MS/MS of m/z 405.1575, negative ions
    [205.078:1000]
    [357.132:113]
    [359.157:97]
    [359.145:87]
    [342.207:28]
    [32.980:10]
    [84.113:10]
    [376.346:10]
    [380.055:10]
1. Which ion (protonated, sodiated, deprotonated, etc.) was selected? [M+HCOO]-
2. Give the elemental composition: C21H20N4O2
3. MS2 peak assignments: 205.078 C14H9N2-
4. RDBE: 14
5. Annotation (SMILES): c1ccc2nc(-c3ccncc3)cc(C(=O)N3CCC(C(N)=O)CC3)c2c1
6. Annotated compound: 1-[2-(pyridin-4-yl)quinoline-4-carbonyl]piperidine-4-carboxamide
7. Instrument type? Bruker timsTOF Pro 2
8. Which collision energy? 40 eV
9. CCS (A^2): 198.4
